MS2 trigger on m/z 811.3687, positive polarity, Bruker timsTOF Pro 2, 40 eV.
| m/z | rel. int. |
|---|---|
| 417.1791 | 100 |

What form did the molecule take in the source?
[2M+Na]+
Q: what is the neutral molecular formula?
C23H26N2O4
What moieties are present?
amide; imide; alcohol; benzene ring
Connectivity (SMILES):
C1(=O)c2cc(C)ccc2C(=O)N1C(C)C(=O)NCC(CC(C)O)c1ccccc1
